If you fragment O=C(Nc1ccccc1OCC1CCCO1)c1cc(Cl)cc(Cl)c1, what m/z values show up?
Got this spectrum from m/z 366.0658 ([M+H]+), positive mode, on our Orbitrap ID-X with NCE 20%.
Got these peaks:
Abundant at m/z 85.0648.
Less abundant at m/z 43.0179,57.0699,67.0542,172.9558,282.0084,366.0658.
Low abundance at m/z 348.0551.
